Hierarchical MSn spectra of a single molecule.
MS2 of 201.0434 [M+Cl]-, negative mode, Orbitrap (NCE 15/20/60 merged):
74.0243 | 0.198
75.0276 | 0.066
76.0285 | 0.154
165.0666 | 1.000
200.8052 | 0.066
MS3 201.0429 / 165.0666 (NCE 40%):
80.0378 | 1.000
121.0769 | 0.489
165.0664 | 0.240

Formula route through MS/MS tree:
C8H10ClN2O2-, minus ClH gives C8H9N2O2-
Give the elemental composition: C8H10N2O2
Enter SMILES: O=C(O)C1CCn2cncc2C1
